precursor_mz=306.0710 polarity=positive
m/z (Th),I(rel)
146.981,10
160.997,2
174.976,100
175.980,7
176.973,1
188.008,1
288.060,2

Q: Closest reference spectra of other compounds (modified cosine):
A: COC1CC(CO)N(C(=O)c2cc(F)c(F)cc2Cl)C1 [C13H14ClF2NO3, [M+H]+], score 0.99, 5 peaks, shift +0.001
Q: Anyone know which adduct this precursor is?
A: [M+H]+
Q: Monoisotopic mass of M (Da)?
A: 305.0630
Q: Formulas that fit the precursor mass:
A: C6H14ClF2N7OS (0.0 ppm), C8H12ClN7O4 (-0.7 ppm), C13H14ClF2NO3 (+2.3 ppm), C9H13ClFN7S (+3.8 ppm), C11H14Cl2FN5 (+8.8 ppm); 57 CHNOPSFCl formulas within 10 ppm
Q: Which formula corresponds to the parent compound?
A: C13H14ClF2NO3
Q: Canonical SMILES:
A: COC1CC(CO)N(C(=O)c2cc(F)c(Cl)cc2F)C1
Q: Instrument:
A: Bruker timsTOF Pro 2
Q: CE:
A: 40 eV
Q: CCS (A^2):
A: 161.9
